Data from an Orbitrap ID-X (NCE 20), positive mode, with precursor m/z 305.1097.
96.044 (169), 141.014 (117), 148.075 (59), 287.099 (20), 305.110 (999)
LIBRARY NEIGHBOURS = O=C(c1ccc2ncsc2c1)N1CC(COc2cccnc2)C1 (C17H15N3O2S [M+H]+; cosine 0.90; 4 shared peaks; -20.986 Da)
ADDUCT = [M+H]+
FORMULA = C16H14F2N2O2
SMILES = O=C(c1c(F)cccc1F)N1CC(COc2cccnc2)C1
